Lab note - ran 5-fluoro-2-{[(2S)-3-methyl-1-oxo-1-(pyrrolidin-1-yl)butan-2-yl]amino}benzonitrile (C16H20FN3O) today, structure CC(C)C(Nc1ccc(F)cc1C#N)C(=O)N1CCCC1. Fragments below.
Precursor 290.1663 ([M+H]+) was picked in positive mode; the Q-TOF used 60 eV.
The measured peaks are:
| m/z | rel. int. |
|---|---|
| 72.081 | 19 |
| 109.045 | 9 |
| 122.040 | 21 |
| 124.056 | 18 |
| 127.055 | 19 |
| 134.040 | 13 |
| 135.048 | 55 |
| 137.052 | 9 |
| 146.040 | 11 |
| 146.053 | 22 |
| 147.036 | 8 |
| 147.058 | 16 |
| 148.056 | 63 |
| 149.059 | 43 |
| 161.052 | 13 |
| 162.072 | 9 |
| 174.071 | 15 |
| 175.067 | 58 |
| 176.075 | 100 |
